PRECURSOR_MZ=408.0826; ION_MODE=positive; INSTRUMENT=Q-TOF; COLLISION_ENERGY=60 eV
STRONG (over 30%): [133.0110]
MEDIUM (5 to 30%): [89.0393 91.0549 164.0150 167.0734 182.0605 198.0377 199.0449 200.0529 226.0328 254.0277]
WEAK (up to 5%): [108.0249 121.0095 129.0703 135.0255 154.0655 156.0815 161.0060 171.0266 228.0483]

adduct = [M+H]+
formula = C21H14FN3O3S
smiles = c1(C(N)=O)cc(NC(=O)c2sc(-c3ccco3)nc2-c2ccccc2)ccc1F
